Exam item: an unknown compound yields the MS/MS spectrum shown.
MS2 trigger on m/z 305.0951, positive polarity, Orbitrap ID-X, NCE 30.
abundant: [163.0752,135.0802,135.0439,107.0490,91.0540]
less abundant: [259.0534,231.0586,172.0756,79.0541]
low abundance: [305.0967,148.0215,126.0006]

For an [M+H]+ ion, the uncharged species has mass 305.0951 - 1.0073 = 304.0878 Da.
The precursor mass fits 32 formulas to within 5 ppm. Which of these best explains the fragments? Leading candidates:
C14H18ClFO4 +0.2 ppm, 92%
C15H16N2O3S -1.1 ppm, 100%
C9H17N6O2PS +2.3 ppm, 100%
C8H13FN8O2S +4.0 ppm, 100%
Result: C15H16N2O3S (-1.1 ppm, RDBE 9). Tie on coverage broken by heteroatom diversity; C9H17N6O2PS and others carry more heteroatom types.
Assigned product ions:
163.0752 C10H11O2+, loss of C5H6N2OS
135.0802 C9H11O+, loss of C6H6N2O2S
135.0439 C8H7O2+, loss of C7H10N2OS
107.0490 C7H7O+, loss of C8H10N2O2S
91.0540 C7H7+, loss of C8H10N2O3S; benzyl/tropylium
Fragment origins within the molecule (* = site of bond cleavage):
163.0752 *C(C(=O)OCC)c1ccccc1
135.0439 *OC(=O)C(*)c1ccccc1
91.0540 *C(*)c1ccccc1
It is ETHYL 2-[(4-HYDROXY-6-METHYLPYRIMIDIN-2-YL)SULFANYL]-2-PHENYLACETATE, C15H16N2O3S; SMILES string c1ccccc1C(Sc1nc(=O)cc(C)[nH]1)C(=O)OCC.
